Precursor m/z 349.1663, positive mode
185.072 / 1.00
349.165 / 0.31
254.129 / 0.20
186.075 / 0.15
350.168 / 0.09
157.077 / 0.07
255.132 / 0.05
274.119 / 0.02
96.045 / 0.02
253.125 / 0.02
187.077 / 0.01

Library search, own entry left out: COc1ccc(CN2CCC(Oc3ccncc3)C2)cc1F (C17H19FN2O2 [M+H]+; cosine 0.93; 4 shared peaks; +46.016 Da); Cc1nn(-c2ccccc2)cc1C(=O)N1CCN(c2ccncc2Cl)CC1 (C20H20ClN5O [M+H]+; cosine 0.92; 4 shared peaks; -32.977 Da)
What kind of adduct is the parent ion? [M+H]+
Neutral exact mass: 348.1586
Molecular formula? C20H20N4O2
Annotate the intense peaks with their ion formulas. 254.129 C15H16N3O+, 185.072 C11H9N2O+, 157.077 C10H9N2+
2D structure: c1cncc(OC2CCN(Cc3ccc(Oc4cnccn4)cc3)C2)c1
What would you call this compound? 2-(4-{[3-(pyridin-3-yloxy)pyrrolidin-1-yl]methyl}phenoxy)pyrazine
Which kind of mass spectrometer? Bruker timsTOF Pro 2
Which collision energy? 20 eV
CCS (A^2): 191.1
